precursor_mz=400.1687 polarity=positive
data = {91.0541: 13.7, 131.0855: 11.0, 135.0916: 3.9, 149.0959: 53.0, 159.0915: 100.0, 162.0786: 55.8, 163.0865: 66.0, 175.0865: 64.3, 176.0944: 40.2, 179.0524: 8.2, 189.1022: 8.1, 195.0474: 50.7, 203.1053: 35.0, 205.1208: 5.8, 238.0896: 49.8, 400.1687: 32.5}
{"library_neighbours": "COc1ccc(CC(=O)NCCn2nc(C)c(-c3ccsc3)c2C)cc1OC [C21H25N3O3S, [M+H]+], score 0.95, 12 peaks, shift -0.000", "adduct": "[M+H]+", "candidate_formulas": "C21H25N3O3S (-0.6 ppm), C15H28Cl2FN5O2 (+2.5 ppm), C21H23ClFN5 (-3.0 ppm); 56 CHNOPSFCl formulas within 5 ppm", "formula": "C21H25N3O3S", "rdbe": "11", "smiles": "Cc1nn(CCNS(=O)(=O)c2ccc3c(c2)CCCC3)c(C)c1-c1ccco1", "instrument": "Orbitrap ID-X", "collision_energy": "NCE 45"}
